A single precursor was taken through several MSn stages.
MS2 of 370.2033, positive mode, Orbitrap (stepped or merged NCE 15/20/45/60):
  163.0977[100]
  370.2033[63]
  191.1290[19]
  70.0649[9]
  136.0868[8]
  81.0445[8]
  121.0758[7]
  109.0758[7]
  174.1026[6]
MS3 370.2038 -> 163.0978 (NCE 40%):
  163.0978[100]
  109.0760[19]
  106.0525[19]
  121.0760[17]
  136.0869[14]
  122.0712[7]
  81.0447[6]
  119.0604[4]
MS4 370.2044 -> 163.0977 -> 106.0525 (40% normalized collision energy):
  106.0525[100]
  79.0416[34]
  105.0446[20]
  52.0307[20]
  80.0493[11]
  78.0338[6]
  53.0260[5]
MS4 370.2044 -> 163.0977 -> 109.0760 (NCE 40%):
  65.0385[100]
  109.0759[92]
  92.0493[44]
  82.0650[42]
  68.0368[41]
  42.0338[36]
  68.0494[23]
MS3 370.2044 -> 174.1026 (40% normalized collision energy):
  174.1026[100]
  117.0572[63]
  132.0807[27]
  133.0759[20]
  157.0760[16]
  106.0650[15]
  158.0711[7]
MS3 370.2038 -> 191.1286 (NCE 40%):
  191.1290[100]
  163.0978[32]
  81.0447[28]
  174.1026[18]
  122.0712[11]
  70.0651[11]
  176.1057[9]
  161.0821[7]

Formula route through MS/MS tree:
C20H25FN5O+ -(C12H14FNO)-> C8H11N4+ -(C2H5N2)-> C6H6N2+
C20H25FN5O+ -(C12H14FNO)-> C8H11N4+ -(C2H2N2)-> C6H9N2+
C20H25FN5O+ -(C10H13FN2O)-> C10H12N3+
C20H25FN5O+ -(C10H10FNO)-> C10H15N4+
{"adduct": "[M+H]+", "formula": "C20H24FN5O", "smiles": "Cc1nc(C(=O)N2CCCc3cc(F)ccc32)nc(N2CCC(N)C2)c1C"}
